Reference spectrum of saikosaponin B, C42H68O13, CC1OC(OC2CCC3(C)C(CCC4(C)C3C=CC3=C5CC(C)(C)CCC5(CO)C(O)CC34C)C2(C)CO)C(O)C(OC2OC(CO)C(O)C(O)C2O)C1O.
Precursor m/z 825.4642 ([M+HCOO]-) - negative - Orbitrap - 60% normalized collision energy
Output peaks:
59.013 100 C2H3O2-
71.013 61 C3H3O2-
73.029 19 C3H5O2-
83.013 10 C4H3O2-
85.029 57 C4H5O2-
89.024 16 C3H5O3-
101.024 45 C4H5O3-
113.024 14 C5H5O3-
